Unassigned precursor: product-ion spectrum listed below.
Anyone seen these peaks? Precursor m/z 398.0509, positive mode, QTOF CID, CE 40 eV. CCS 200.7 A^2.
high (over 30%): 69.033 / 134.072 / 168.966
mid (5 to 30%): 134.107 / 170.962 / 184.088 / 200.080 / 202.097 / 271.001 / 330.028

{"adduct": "[M+H]+", "formula": "C19H16BrN3O2", "smiles": "O=C(Cc1ccc(Br)cc1)Nc1cccc(-c2noc(C3CC3)n2)c1"}
